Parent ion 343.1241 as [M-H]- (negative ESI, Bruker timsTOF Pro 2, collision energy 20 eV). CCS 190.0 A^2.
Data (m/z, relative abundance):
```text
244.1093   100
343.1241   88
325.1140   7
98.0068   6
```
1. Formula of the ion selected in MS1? C17H19N4O2S-
2. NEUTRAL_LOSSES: H2O (water) to 325.1140
3. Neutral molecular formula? C17H20N4O2S
4. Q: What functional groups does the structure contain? amide, aniline nitrogen, benzene ring, piperidine, thiazole
5. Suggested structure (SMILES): Cc1ncc(C(=O)Nc2ccc(C(N)=O)c(N3CCCCC3)c2)s1
